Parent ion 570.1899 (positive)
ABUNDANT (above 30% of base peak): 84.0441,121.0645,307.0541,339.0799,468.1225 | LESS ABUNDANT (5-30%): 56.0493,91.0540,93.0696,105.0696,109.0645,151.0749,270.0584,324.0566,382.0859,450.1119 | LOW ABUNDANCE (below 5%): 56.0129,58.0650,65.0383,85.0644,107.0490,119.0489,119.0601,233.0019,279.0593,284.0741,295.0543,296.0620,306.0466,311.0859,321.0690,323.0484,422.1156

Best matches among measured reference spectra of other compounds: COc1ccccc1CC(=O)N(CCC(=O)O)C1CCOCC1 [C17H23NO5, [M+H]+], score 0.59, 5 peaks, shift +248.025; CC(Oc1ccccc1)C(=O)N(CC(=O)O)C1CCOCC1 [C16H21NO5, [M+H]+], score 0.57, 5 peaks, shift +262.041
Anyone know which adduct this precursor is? [M+H]+
Which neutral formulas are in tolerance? C28H31N3O8S (-1.0 ppm), C18H37FN3O12PS (+1.2 ppm), C24H33ClF4N3O4P (-1.2 ppm), C19H32ClN7O11 (-3.9 ppm), C24H30F2N5O7P (-4.3 ppm); 279 CHNOPSFCl formulas within 5 ppm
Give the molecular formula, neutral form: C28H31N3O8S
Assign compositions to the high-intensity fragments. 468.1225 C23H22N3O6S+, 450.1119 C23H20N3O5S+, 382.0859 C19H16N3O4S+, 121.0645 C8H9O+, 91.0540 C7H7+
Which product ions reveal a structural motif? 91.0540 = benzyl/tropylium
Structural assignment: COc1ccccc1C(Cn1c(=O)n(C(C)(C)C(=O)O)c(=O)c2c(C)c(-c3ncco3)sc21)OC1CCOCC1
Compound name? Firsocostat
MS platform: Orbitrap ID-X
Which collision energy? NCE 15/20/60 merged
